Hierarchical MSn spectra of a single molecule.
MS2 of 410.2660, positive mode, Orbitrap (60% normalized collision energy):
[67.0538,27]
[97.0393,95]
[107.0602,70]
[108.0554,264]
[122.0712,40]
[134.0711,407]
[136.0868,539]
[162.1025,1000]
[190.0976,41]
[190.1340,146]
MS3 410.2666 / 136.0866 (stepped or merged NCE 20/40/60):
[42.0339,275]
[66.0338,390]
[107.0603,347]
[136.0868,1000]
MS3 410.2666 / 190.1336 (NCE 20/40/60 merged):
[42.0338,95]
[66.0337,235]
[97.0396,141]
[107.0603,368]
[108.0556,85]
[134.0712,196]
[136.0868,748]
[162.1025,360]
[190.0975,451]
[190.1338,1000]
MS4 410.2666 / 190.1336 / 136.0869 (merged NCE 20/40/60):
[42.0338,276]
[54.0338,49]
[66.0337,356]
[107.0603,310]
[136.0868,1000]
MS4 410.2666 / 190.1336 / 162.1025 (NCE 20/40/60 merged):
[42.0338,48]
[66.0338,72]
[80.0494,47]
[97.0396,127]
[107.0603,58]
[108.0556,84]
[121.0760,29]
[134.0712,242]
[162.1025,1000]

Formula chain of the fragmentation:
C22H32N7O+, minus C15H22N4O gives C7H10N3+
C22H32N7O+, minus C11H16N4O gives C11H16N3+, minus C4H6 gives C7H10N3+
C22H32N7O+, minus C11H16N4O gives C11H16N3+, minus C2H4 gives C9H12N3+
Adduct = [M+H]+
Formula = C22H31N7O
Smiles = Cc1cc(N2CCC(N(C)C(=O)C3CCCN(c4ncccn4)C3)CC2)nc(C)n1
